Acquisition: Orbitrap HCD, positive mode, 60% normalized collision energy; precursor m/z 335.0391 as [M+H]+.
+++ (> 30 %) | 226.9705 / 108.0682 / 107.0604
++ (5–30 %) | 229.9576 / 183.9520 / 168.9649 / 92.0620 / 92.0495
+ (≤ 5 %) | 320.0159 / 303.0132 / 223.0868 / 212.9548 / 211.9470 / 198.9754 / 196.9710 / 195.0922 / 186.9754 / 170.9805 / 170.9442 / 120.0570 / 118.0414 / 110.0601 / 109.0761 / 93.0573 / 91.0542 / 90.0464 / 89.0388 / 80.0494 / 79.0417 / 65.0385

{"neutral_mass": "334.0317", "formula": "C15H15BrN2O2", "rdbe": "9", "name": "5-bromo-2-methoxy-3-methyl-N-(3-pyridinylmethyl)benzamide", "smiles": "COc1c(C)cc(Br)cc1C(=O)NCc1cccnc1"}
